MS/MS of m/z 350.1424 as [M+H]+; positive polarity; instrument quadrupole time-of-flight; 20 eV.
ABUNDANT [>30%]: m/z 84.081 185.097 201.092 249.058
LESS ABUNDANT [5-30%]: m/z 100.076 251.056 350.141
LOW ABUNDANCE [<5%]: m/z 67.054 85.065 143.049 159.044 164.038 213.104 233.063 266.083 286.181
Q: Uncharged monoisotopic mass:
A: 349.1348
Q: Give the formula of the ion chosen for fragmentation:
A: C18H24NO4S+
Q: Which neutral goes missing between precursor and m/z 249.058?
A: C5H11NO
Q: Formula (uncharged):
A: C18H23NO4S
Q: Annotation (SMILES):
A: CCCOc1ccc2cc(S(=O)(=O)NCC3CCCO3)ccc2c1
